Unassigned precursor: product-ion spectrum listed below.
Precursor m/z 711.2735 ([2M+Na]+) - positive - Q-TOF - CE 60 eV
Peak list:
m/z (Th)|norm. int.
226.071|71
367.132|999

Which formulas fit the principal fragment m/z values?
226.071 C9H9N5NaO+
Give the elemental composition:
C16H20N6OS
Structural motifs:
amide, thiazole, pyrimidine
Candidate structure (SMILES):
CCc1nc(CCNC(=O)c2nc3nc(C)cc(C)n3n2)sc1C
Title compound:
N-[2-(4-ethyl-5-methyl-1,3-thiazol-2-yl)ethyl]-5,7-dimethyl-[1,2,4]triazolo[1,5-a]pyrimidine-2-carboxamide
